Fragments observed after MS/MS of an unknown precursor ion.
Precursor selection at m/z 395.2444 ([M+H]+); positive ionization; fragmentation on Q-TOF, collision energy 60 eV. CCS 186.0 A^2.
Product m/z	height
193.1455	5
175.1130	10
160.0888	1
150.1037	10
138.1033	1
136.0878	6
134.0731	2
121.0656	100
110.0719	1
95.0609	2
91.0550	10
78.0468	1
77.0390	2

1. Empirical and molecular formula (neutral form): C23H30N4O2
2. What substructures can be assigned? amide, methoxy, aniline nitrogen, benzene ring
3. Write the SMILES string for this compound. COc1cccc(C2(C(=O)N3CCCN(c4ccc(C)nn4)CC3)CCCC2)c1
